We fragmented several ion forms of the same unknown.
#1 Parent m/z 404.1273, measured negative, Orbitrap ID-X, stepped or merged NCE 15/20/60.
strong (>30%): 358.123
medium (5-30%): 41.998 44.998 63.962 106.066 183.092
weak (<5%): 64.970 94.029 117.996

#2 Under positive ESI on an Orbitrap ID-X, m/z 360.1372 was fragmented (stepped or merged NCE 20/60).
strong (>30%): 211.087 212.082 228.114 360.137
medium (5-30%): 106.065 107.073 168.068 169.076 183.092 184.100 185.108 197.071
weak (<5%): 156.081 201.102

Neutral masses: 359.1291 from 404.1273 as [M+HCOO]-; 359.1299 from 360.1372 as [M+H]+.
1. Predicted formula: C18H21N3O3S
2. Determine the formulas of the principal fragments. from the [M+H]+ precursor, 228.114 C13H14N3O+; 212.082 C12H10N3O+; 211.087 C13H11N2O+; 197.071 C12H9N2O+; 183.092 C12H11N2+
3. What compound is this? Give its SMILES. c1(C(=O)NC2CCS(=O)(=O)CC2)ccc(N(C)c2ccccc2)nc1
